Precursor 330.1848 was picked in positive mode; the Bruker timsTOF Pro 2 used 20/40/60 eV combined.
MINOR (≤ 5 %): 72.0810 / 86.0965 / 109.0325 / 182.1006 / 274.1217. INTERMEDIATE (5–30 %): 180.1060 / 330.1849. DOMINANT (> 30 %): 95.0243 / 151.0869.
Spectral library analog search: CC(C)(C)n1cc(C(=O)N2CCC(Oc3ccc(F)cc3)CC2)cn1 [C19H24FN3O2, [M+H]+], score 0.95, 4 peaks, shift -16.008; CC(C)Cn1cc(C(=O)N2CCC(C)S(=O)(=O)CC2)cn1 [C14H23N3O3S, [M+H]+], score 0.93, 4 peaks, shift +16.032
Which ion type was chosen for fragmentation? [M+H]+
Monoisotopic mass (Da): 329.1773
Deduce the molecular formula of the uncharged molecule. C15H27N3O3S
Precursor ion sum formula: C15H28N3O3S+
Main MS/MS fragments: 274.1217 C11H20N3O3S+, 180.1060 C7H18NO2S+, 151.0869 C8H11N2O+, 95.0243 C4H3N2O+, 72.0810 C4H10N+
Groups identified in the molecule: amide; sulfone; pyrazole
Which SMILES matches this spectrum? CCN(C(=O)c1cnn(C(C)(C)C)c1)C(C)CS(=O)(=O)CC
